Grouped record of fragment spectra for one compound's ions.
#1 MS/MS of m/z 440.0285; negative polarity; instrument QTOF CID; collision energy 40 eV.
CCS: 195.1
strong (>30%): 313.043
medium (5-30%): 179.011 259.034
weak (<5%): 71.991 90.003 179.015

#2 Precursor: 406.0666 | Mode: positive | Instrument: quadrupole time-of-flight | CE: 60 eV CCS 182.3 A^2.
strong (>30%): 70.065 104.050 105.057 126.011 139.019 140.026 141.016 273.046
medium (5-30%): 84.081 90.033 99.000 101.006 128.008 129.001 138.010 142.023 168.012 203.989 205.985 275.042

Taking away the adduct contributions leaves 405.0591 from 440.0285 as [M+Cl]-, 405.0593 from 406.0666 as [M+H]+.
FORMULA: C15H20ClN3O4S2
FRAGMENTS: from the [M+Cl]- precursor, 313.043 C13H14ClN2O3S-; 90.003 C2H4NOS-; 71.991 C2H2NS-
SMILES: NC(=O)CSCCC(=O)Nc1ccc(Cl)c(S(=O)(=O)N2CCCC2)c1
